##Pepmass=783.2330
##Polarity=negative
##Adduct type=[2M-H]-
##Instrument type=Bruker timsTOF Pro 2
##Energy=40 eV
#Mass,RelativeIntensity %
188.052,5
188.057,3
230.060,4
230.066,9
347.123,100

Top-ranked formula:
C22H20N2O3S
Give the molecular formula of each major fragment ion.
347.123 C21H19N2OS-
Structure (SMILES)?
O=C(O)C1CN(C(=O)Cc2csc(Cc3ccccc3)n2)Cc2ccccc21
